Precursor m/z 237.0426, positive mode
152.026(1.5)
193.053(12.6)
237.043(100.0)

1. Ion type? [M+H]+
2. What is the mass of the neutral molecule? 236.0353
3. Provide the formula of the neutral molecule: C11H9ClN2O2
4. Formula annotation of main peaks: 193.053 C10H10ClN2+
5. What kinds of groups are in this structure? carboxylic acid, benzene ring, pyrazole, aryl chloride
6. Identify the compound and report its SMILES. c1cc(-n2ncc(C(=O)O)c2C)ccc1Cl
7. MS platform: Orbitrap ID-X
8. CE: NCE 20%
